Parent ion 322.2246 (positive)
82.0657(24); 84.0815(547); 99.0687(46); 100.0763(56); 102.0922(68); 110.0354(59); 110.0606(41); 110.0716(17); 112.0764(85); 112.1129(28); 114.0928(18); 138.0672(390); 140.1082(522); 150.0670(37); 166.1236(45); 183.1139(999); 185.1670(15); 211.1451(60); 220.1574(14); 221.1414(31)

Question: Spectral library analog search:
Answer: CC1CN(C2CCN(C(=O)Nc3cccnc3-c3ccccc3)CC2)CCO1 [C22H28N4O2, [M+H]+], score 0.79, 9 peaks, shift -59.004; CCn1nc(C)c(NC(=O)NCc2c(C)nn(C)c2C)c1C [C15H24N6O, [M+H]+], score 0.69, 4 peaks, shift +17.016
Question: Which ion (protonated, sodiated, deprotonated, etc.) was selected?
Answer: [M+H]+
Question: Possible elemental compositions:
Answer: C13H28FN5O3 (-0.9 ppm), C16H27N5O2 (+2.6 ppm), C11H25F2N9 (-8.6 ppm), C21H27N3 (-9.9 ppm); 10 CHNOPSFCl formulas within 10 ppm
Question: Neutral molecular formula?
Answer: C16H27N5O2
Question: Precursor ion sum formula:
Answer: C16H28N5O2+
Question: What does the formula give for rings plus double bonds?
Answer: 6
Question: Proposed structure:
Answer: CCn1cc(NC(=O)N2CCC(N3CCOC(C)C3)CC2)cn1
Question: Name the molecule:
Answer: N-(1-ethyl-1H-pyrazol-4-yl)-4-(2-methylmorpholin-4-yl)piperidine-1-carboxamide
Question: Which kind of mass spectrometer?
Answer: Bruker timsTOF Pro 2
Question: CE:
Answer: 40 eV
Question: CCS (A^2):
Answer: 175.9
